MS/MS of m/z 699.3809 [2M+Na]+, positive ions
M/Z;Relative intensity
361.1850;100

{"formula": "C16H26N4O4", "instrument": "Bruker timsTOF Pro 2", "collision_energy": "40 eV", "ccs": "271.2"}
